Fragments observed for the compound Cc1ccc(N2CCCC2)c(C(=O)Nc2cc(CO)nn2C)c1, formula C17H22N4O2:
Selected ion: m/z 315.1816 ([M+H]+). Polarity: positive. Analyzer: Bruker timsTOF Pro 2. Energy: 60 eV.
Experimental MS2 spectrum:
[91.055, 0.19] = C7H7+;[127.055, 0.10] = C10H7+;[128.062, 0.42] = C10H8+;[130.066, 0.10] = C9H8N+;[143.082, 0.11];[144.082, 0.11] = C10H10N+;[146.060, 0.09] = C9H8NO+;[154.066, 1.00] = C11H8N+;[155.073, 0.73] = C11H9N+;[168.082, 0.16] = C12H10N+;[169.088, 0.09] = C12H11N+;[170.097, 0.42] = C12H12N+
CCS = 183.4
